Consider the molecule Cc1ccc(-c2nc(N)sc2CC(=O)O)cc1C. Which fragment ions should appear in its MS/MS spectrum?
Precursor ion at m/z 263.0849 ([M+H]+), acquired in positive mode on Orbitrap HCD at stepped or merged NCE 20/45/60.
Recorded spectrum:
ProductMz:
142.0776 158.0963 160.0341 175.0576 202.0559 204.0715 217.0792 263.0845
RA:
10 6 9 66 7 8 11 100
